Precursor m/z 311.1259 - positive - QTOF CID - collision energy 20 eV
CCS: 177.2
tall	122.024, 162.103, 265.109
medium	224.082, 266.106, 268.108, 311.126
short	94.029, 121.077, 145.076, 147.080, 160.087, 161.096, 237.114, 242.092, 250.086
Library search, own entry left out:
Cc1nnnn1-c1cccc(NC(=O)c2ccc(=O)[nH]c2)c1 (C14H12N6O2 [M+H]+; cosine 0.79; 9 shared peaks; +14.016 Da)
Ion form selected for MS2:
[M+H]+
Monoisotopic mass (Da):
310.1178
Which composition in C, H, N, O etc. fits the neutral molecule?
C15H14N6O2
Write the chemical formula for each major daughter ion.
122.024 C6H4NO2+, 94.029 C5H4NO+
Sum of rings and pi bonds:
12
Exam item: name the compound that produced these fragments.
2-hydroxy-N-[4-methyl-3-(5-methyl-1H-1,2,3,4-tetrazol-1-yl)phenyl]pyridine-3-carboxamide
Elucidated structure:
Cc1ccc(NC(=O)c2cccnc2O)cc1-n1nnnc1C
